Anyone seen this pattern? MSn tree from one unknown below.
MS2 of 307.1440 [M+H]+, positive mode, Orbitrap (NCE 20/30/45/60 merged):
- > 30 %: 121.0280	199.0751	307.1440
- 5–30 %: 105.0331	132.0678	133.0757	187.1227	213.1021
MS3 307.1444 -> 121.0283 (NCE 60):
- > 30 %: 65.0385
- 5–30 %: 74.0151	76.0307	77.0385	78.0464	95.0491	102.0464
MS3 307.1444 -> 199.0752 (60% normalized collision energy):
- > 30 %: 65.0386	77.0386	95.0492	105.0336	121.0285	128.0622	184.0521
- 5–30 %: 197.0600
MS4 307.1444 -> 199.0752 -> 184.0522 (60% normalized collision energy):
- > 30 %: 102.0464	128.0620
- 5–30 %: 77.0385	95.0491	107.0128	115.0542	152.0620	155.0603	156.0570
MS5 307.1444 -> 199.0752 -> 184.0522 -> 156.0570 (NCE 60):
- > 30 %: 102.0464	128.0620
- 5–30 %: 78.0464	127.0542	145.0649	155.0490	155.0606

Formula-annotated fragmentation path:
C19H19N2O2+ -(C12H14N2)-> C7H5O2+
C19H19N2O2+ -(C6H8N2)-> C13H11O2+ -(CH3)-> C12H8O2+ -(CO)-> C11H8O+
Formula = C19H18N2O2
Smiles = Nc1ccccc1NC1=C2C(=O)c3ccccc3OC2CCC1
